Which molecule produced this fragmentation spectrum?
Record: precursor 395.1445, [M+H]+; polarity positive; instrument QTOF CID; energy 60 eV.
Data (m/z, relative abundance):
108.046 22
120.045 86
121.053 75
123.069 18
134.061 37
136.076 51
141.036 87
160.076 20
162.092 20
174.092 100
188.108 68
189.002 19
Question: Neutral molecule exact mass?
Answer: 394.1363
Question: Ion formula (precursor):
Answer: C19H24FN2O4S+
Question: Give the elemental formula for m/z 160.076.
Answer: C10H10NO+
Question: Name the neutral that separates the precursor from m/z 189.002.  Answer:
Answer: C12H18N2O
Question: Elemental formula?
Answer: C19H23FN2O4S
Question: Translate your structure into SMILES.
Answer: COc1ccc(S(=O)(=O)NCC2CCN(c3ccccc3OC)C2)c(F)c1
